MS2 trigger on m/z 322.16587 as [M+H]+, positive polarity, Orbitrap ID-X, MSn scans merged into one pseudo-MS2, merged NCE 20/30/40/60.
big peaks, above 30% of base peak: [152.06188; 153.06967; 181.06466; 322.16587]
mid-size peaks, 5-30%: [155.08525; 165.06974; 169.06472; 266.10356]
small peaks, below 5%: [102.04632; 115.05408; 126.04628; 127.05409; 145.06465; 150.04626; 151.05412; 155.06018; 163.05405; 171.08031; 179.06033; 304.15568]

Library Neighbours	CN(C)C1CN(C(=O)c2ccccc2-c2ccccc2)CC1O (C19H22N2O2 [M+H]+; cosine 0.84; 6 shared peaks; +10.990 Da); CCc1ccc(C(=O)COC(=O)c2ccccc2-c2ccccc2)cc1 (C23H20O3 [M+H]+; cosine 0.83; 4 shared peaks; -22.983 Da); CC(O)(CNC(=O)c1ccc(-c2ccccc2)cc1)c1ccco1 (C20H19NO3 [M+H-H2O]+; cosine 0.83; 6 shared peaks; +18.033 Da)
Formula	C18H19N5O
Fragments	181.06466 C13H9O+, 153.06967 C12H9+, 152.06188 C12H8+
Smiles	c1ccc(-c2ccc(C(=O)Nc3nnn(CCCC)n3)cc2)cc1
